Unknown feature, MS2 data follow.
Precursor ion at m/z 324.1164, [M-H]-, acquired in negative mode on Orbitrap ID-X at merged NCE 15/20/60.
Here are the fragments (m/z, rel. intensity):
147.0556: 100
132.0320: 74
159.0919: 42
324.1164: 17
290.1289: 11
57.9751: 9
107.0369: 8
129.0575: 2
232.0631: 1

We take [M-H]-, so the intact neutral weighs 324.1164 + 1.0073 = 325.1237 Da.
25 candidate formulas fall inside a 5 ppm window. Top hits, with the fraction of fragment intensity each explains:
C8H17F2N9OS -2.5 ppm, 100%
C18H16FN3O2 +3.1 ppm, 92%
C18H19N3OS -3.7 ppm, 100%
Fragment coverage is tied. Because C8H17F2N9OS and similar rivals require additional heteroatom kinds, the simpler C18H19N3OS is chosen (-3.7 ppm; RDBE 11).
Can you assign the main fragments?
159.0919 C10H11N2-, loss of C8H7NOS
107.0369 C6H5NO-, loss of C12H13N2S
57.9751 CNS-, loss of C17H18N2O
Pieces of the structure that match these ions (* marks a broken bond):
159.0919 *NCCc1c[nH]c2ccccc12
107.0369 *Nc1ccc(O*)cc1
Our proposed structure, COc1ccc(NC(=S)NCCc2c[nH]c3ccccc23)cc1, matches the formula C18H19N3OS.
